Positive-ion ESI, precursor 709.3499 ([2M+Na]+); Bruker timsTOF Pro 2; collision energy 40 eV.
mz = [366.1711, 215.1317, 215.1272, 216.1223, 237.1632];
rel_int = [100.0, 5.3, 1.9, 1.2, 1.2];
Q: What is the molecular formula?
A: C18H22FN5O
Q: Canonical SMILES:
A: c1ccc(CNC(=O)N(C)C2CCCN(c3cccnn3)C2)cc1F
Q: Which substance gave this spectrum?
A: 1-[(3-fluorophenyl)methyl]-3-methyl-3-[1-(pyridazin-3-yl)piperidin-3-yl]urea
